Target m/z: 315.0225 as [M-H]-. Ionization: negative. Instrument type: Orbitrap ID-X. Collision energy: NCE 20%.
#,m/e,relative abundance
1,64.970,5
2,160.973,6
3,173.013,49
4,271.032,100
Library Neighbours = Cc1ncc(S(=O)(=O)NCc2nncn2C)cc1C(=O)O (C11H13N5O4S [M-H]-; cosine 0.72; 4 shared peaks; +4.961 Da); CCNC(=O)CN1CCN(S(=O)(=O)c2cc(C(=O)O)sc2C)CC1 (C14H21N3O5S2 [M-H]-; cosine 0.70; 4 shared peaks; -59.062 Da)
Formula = C10H12N4O4S2
Fragments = 271.032 C9H11N4O2S2-, 173.013 C4H5N4O2S-, 160.973 C5H5O2S2-
Neutral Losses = CO2 (carbon dioxide) to 271.032
Smiles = Cc1csc(C(=O)O)c1S(=O)(=O)NCc1nncn1C
